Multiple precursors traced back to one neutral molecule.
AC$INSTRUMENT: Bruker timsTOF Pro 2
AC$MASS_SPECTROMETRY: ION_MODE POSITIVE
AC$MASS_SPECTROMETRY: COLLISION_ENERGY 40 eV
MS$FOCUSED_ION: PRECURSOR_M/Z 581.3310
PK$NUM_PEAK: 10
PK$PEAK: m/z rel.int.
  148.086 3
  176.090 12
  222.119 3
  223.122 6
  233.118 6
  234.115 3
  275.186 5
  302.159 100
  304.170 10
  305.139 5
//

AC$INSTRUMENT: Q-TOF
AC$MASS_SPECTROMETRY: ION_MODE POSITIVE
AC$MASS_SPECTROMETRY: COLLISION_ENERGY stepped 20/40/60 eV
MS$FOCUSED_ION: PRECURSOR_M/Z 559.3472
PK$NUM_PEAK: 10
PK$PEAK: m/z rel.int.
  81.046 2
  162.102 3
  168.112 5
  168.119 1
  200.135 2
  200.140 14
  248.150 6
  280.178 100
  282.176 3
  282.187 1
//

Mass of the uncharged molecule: 279.1709 from 581.3310 as [2M+Na]+, 279.1700 from 559.3472 as [2M+H]+.
What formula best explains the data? C13H21N5O2. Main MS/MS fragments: from the [2M+Na]+ precursor, 302.159 C13H21N5NaO2+, 148.086 C8H10N3+. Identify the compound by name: rac-(3aR,7aS)-1-(2-methoxyethyl)-5-[(1H-pyrazol-3-yl)methyl]-octahydro-1H-imidazo[4,5-c]pyridin-2-one. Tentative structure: C1CN(Cc2cc[nH]n2)CC2NC(=O)N(CCOC)C12.
